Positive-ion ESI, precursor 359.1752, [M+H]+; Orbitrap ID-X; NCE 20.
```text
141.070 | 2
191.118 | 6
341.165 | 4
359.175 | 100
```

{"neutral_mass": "358.1681", "formula": "C23H22N2O2", "smiles": "O=C(Cc1cccc2ccccc12)Nc1cccc(N2CCCCC2=O)c1"}
